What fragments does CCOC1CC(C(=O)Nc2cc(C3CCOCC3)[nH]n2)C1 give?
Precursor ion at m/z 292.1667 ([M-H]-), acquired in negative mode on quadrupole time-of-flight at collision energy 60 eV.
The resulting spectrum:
less abundant (5-30%) at m/z 121.0637, 134.0716 [C7H8N3-], 147.0433, 148.0877 [C8H10N3-], 166.0987 [C8H12N3O-], 174.0665 [C9H8N3O-], 192.0782 [C9H10N3O2-].
abundant (above 30% of base peak) at m/z 136.0878 [C7H10N3-], 162.0672 [C8H8N3O-].
CCS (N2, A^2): 182.9
